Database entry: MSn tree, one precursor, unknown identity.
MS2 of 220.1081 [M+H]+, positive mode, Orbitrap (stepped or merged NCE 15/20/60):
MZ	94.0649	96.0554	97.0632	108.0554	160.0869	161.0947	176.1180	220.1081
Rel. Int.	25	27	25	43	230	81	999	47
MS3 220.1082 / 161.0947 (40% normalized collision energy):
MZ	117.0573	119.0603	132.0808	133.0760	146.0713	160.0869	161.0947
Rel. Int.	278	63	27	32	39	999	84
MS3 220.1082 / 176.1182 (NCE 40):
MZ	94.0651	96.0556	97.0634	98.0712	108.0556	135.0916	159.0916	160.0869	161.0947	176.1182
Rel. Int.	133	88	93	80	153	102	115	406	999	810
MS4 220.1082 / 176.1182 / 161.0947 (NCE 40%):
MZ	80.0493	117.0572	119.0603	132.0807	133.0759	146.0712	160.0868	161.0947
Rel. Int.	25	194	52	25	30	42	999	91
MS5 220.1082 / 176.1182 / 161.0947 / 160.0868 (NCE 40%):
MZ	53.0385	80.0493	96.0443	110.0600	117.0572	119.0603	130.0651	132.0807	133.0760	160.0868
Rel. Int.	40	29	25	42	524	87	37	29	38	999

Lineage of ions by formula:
C11H14N3O2+, minus C2H3O2 gives C9H11N3+
C11H14N3O2+, minus CO2 gives C10H14N3+, minus CH3 gives C9H11N3+, minus H gives C9H10N3+
- Deduce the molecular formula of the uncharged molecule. C11H13N3O2
- Inferred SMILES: Cc1cc(C(=O)O)c(C)n1-c1ccn(C)n1
